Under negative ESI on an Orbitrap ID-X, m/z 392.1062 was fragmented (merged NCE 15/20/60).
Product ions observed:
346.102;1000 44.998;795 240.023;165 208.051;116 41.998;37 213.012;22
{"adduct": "[M+HCOO]-", "formula": "C20H17N3OS", "neutral_losses": "CH2O2 (formic acid from the adduct) to 346.102", "smiles": "O=C(Nc1cccc(-c2cn3ccsc3n2)c1)c1ccc(C)c(C)c1"}
